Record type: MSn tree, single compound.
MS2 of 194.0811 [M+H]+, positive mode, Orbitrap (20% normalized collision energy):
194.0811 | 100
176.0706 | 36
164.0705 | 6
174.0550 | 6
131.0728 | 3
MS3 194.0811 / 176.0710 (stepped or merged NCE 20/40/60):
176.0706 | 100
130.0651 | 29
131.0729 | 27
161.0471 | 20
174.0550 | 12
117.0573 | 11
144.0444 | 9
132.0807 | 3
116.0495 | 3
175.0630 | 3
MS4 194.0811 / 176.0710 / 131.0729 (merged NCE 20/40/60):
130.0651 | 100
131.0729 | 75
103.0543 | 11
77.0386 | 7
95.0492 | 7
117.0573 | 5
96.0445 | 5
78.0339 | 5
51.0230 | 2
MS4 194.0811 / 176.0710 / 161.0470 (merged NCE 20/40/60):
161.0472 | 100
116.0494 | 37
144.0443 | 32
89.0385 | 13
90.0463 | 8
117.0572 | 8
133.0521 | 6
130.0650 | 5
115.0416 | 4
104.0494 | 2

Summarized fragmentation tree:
C10H12NO3+, minus H2O gives C10H10NO2+, minus CHO2 gives C9H9N+
C10H12NO3+, minus H2O gives C10H10NO2+, minus CH3 gives C9H7NO2+
Give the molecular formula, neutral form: C10H11NO3. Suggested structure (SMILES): O=C(O)c1ccnc(C2CCCO2)c1.
